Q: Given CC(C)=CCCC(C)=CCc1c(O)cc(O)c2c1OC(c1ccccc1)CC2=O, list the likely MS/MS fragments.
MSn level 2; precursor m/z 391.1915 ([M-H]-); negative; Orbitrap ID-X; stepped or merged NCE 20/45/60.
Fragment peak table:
391.189 / 1.00 "C25H27O4-"
267.065 / 0.18 "C16H11O4-"
218.058 / 0.14 "C12H10O4-"
190.063 / 0.10 "C11H10O3-"
163.004 / 0.10 "C8H3O4-"
189.055 / 0.07 "C11H9O3-"
287.128 / 0.06 "C17H19O4-"
68.998 / 0.06 "C3HO2-"
279.065 / 0.05
203.034 / 0.04 "C11H7O4-"
110.001 / 0.04
176.011 / 0.04 "C9H4O4-"
175.040 / 0.04 "C10H7O3-"
139.003 / 0.04
201.128 / 0.04 "C14H17O-"
164.011 / 0.03 "C8H4O4-"
173.060 / 0.03 "C11H9O2-"
136.016 / 0.03 "C7H4O3-"
217.050 / 0.03 "C12H9O4-"
177.128 / 0.03
